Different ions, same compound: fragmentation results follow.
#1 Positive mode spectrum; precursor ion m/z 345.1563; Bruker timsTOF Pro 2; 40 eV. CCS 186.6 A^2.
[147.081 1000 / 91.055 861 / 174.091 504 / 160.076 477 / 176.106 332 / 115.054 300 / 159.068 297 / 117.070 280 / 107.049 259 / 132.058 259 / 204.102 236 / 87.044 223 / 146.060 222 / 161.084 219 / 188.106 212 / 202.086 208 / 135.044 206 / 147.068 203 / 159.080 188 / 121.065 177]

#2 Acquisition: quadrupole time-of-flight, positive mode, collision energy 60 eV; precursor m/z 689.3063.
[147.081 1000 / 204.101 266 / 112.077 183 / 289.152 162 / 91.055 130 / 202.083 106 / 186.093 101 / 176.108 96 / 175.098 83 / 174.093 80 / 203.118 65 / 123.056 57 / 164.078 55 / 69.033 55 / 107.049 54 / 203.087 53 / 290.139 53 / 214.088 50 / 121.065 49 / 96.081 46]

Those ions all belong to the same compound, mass 344.1490 from 345.1563 as [M+H]+, 344.1495 from 689.3063 as [2M+H]+.
1. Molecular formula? C17H20N4O4
2. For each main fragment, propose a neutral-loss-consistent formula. from the [M+H]+ precursor, 174.091 C11H12NO+; 160.076 C10H10NO+; 147.081 C10H11O+; 115.054 C9H7+; 91.055 C7H7+
3. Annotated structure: COc1ccc(C2(NC(=O)c3cn(C4COCC4O)nn3)CC2)cc1
